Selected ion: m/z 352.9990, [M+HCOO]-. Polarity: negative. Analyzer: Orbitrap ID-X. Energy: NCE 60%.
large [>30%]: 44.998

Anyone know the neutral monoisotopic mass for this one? 308.0007
Anyone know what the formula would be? C15H10Cl2O3
double_bond_equivalents: 10
Compound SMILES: O=C1OC(C(O)c2cccc(Cl)c2Cl)c2ccccc21
Substance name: 3-[(2,3-dichlorophenyl)(hydroxy)methyl]-2-benzofuran-1(3H)-one
